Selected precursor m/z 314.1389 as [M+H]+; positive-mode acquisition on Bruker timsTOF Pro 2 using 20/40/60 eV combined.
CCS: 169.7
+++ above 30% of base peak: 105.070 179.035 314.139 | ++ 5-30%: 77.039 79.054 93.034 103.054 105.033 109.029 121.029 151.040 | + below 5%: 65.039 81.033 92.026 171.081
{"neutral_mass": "313.1314", "precursor_ion": "C18H20NO4+", "fragments": "179.035 C9H7O4+; 151.040 C8H7O3+; 105.070 C8H9+; 105.033 C7H5O+; 103.054 C8H7+; 93.034 C6H5O+; 79.054 C6H7+; 77.039 C6H5+", "diagnostic_ions": "105.033 = benzoyl; 77.039 = phenyl", "formula": "C18H19NO4", "rdbe": "10", "groups": "carboxylic acid; amide; benzene ring", "smiles": "C(Cc1ccccc1)N(C)C(=O)c1cccc(OCC(=O)O)c1"}
